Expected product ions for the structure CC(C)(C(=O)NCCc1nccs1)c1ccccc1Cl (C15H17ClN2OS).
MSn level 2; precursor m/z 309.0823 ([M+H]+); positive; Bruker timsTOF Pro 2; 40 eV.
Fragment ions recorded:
112.0219 <23> "C5H6NS+", 125.0159 <100> "C7H6Cl+", 153.0472 <18> "C9H10Cl+"
Ion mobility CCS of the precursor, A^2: 166.8
